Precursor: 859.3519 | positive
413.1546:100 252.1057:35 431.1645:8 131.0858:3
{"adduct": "[2M+H]+", "formula": "C22H27N3O4S", "fragments": "252.1057 C13H18NO2S+, 131.0858 C10H11+", "smiles": "CCS(=O)(=O)N1CCC(C(=O)NCc2ccc(C(N)=O)cc2)(c2ccccc2)CC1", "instrument": "Bruker timsTOF Pro 2", "collision_energy": "60 eV", "ccs": "287.6"}
